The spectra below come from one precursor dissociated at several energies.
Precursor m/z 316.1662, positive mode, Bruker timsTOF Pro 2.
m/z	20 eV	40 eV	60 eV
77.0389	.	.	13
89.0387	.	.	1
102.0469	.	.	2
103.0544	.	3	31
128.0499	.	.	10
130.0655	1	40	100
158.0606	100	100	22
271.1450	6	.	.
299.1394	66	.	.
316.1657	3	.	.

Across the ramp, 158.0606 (C10H8NO+) is the base peak at the low end and 130.0655 (C9H8N+) at the high end.
1. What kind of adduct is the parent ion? [M+H]+
2. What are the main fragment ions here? 299.1394 C17H19N2O3+; 158.0606 C10H8NO+; 130.0655 C9H8N+; 77.0389 C6H5+
3. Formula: C17H21N3O3
4. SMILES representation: Cn1ccc2c(C(=O)NCC3(C(N)=O)CCOCC3)cccc21
